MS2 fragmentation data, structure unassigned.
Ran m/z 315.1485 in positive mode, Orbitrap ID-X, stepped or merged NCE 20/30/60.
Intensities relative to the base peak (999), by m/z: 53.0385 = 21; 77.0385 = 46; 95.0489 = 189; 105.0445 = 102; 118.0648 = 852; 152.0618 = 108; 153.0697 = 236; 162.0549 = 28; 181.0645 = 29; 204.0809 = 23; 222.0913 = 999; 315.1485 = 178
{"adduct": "[M+H]+", "formula": "C21H18N2O", "groups": "alcohol; aniline nitrogen; benzene ring", "smiles": "c1cccc2c1N=C(C)N(c1ccccc1)C2(O)c1ccccc1"}
